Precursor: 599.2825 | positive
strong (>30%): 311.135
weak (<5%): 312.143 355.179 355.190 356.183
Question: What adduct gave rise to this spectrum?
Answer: [2M+Na]+
Question: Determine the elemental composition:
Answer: C16H20N2O3
Question: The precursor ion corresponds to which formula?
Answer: C32H40N4NaO6+
Question: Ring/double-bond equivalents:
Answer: 8
Question: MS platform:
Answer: Bruker timsTOF Pro 2
Question: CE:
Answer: 40 eV
Question: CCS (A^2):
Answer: 259.3
